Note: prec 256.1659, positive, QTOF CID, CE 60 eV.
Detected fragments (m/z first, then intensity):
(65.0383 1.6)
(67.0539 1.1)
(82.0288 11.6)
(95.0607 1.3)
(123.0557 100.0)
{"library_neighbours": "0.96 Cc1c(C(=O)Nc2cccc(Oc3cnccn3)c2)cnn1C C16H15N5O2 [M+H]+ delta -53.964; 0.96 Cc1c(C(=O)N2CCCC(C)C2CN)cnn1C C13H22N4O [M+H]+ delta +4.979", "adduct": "[M+H]+", "formula": "C12H21N3O3", "smiles": "COCCN(CCOC)C(=O)c1cnn(C)c1C", "name": "N,N-bis(2-methoxyethyl)-1,5-dimethyl-1H-pyrazole-4-carboxamide"}
